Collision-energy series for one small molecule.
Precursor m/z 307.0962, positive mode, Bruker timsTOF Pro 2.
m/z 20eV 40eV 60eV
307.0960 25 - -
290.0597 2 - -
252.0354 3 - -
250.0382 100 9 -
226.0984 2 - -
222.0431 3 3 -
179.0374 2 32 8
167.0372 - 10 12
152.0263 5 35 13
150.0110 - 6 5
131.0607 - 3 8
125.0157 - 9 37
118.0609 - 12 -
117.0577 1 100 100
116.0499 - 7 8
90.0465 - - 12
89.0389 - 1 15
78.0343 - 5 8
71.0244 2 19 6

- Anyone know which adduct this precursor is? [M+H]+
- Main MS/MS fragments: 250.0382 C11H9ClN3O2+, 125.0157 C7H6Cl+, 90.0465 C7H6+, 89.0389 C7H5+
- Molecular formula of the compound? C14H15ClN4O2
- Suggested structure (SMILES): Cc1cc(Cl)ccc1-n1cnc(=O)n1CC(=O)NC1CC1
